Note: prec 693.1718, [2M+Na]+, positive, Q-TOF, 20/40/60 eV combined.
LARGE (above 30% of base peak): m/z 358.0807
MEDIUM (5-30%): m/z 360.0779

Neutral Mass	335.0904
Formula	C16H15F2N3OS
Precursor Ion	C32H30F4N6NaO2S2+
